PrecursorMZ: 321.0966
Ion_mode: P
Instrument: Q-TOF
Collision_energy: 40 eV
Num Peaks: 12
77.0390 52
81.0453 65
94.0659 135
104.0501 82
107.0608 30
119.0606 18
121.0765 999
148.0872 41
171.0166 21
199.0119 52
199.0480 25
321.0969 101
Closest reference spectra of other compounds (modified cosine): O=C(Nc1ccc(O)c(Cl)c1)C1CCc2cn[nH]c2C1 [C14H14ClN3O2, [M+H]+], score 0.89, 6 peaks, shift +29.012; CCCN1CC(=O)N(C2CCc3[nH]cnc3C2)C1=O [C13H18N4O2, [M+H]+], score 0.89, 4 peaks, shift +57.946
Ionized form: [M+H]+
Formula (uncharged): C15H11F3N4O
Diagnostic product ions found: 77.0390 = phenyl
SMILES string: Fc1cc(-c2noc(C3CCn4cncc4C3)n2)cc(F)c1F
